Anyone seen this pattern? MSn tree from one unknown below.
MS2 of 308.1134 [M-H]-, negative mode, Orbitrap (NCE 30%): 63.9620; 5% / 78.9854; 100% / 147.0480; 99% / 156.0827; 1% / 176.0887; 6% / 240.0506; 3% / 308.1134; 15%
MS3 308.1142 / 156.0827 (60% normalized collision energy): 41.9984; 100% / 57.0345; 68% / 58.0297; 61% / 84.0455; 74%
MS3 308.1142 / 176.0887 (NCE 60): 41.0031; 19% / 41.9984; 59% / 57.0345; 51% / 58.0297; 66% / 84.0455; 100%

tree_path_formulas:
C13H20F2NO3S-, minus C5H9FO2S gives C8H11FNO-
C13H20F2NO3S-, minus C5H8O2S gives C8H12F2NO-
FORMULA: C13H21F2NO3S
SMILES: O=C(CS(=O)(=O)C1CCCC1)NC1CCC(F)(F)CC1
